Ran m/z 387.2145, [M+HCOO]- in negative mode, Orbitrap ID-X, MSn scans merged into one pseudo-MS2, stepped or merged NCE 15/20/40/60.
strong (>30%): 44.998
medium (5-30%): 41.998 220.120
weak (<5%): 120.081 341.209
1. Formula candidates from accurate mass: C23H28F2 (+1.1 ppm), C18H26N6O (-1.5 ppm), C15H32F2N2O2S (+3.0 ppm), C20H35ClS (+4.4 ppm), C15H27FN6O2 (-4.8 ppm); 13 CHNOPSFCl formulas within 5 ppm
2. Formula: C18H26N6O
3. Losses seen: CH2O2 (formic acid from the adduct) to 341.209
4. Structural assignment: Cc1cc(N(C)C)nc(NCCNC(=O)Nc2ccc(C)c(C)c2)n1
